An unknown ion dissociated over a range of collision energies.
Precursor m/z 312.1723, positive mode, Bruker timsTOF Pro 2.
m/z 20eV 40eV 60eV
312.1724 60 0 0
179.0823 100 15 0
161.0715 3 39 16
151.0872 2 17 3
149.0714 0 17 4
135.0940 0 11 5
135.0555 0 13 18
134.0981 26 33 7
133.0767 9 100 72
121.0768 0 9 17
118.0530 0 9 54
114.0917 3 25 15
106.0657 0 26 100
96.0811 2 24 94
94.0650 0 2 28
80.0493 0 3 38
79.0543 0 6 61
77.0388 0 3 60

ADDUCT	[M+H]+
FORMULA	C15H22FN3O3
SMILES	O=C(c1c[nH]nc1C1CCOCC1)N1CCCC(F)(CO)C1
